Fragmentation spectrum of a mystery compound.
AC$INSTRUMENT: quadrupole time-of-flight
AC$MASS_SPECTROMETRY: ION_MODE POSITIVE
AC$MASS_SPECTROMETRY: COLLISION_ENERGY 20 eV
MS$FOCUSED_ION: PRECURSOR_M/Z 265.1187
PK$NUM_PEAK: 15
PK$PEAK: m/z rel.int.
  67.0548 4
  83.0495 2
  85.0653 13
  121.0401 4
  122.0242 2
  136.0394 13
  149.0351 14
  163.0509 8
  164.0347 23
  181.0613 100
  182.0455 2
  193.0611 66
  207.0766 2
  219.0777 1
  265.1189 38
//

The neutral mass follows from [M+H]+ as 265.1187 - 1.0073 = 264.1114 Da.
With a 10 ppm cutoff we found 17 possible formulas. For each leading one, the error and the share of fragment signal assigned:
C13H16N2O4 +1.6 ppm, 100%
C11H18F2N2OS +2.4 ppm, 84%
C7H17N6O3P +5.5 ppm, 86%
Fragment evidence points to C13H16N2O4; deviation +1.6 ppm, 7 rings plus double bonds.
Diagnostic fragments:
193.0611 C9H9N2O3+, loss of C4H8O
181.0613 C8H9N2O3+, loss of C5H8O
164.0347 C8H6NO3+, loss of C5H11NO
149.0351 C7H5N2O2+, loss of C6H12O2
85.0653 C5H9O+, loss of C8H8N2O3
Explained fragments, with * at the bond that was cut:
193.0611 *C(*)NC(=O)c1cccc(C(=O)OC)n1
181.0613 *NC(=O)c1cccc(C(=O)OC)n1
164.0347 *C(=O)c1cccc(C(=O)OC)n1
149.0351 *NC(=O)c1cccc(C(*)=O)n1
Confirmed: COC(=O)c1cccc(C(=O)NC2CCOCC2)n1 (C13H16N2O4).
